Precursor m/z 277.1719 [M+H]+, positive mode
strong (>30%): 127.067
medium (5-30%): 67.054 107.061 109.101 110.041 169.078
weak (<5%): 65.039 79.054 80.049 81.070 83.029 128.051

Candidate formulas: C16H21FN2O (+3.0 ppm), C15H26ClFO (-3.6 ppm), C8H20N8O3 (-4.4 ppm), C9H18F2N8 (+8.6 ppm), C11H24N4O2S (+9.5 ppm); 13 CHNOPSFCl formulas within 10 ppm
Write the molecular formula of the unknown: C16H21FN2O
Resolved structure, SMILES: CC(=O)Nc1cc(NC2CCC3CCCC32)ccc1F
MS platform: Bruker timsTOF Pro 2
Which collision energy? 40 eV
Collision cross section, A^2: 167.9
